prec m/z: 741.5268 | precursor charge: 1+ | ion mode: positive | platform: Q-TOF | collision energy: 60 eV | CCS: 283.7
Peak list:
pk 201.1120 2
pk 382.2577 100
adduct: [2M+Na]+
formula: C20H33N5O
fragments: 382.2577 C20H33N5NaO+
rdbe: 7
smiles: CCCCC1CCC(NC(=O)N2CCCN(c3cccnn3)CC2)CC1
name: N-(4-butylcyclohexyl)-4-(pyridazin-3-yl)-1,4-diazepane-1-carboxamide
